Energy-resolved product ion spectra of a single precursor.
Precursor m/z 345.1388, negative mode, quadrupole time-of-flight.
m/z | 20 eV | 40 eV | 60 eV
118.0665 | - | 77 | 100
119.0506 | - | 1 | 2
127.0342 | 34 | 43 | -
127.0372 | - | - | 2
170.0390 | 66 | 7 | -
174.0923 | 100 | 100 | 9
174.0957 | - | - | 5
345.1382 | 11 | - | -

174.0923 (C11H12NO-) dominates at low energy and 118.0665 (C8H8N-) at high energy.
1. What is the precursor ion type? [M-H]-
2. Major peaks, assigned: 174.0923 C11H12NO-, 170.0390 C6H8N3OS-, 127.0342 C5H7N2S-, 118.0665 C8H8N-
3. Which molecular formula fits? C17H22N4O2S
4. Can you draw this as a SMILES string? CCC(=O)Nc1ccc(C(C)NC(=O)NCc2scnc2C)cc1
